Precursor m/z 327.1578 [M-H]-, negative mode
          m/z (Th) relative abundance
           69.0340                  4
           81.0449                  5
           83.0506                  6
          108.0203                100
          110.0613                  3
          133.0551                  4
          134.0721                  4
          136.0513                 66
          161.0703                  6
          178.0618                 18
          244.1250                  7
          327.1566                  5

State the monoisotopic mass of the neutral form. 328.1648
From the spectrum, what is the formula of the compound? C16H20N6O2
Annotate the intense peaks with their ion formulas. 244.1250 C12H14N5O-; 136.0513 C6H6N3O-; 108.0203 C4H2N3O-
Assign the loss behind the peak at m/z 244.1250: C4H5NO
Which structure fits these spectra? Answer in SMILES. Cn1ccnc1C1C(C(=O)Nc2cn[nH]c2)CCC(=O)N1C1CC1
Instrument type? Bruker timsTOF Pro 2
CE: 40 eV
CCS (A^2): 179.4
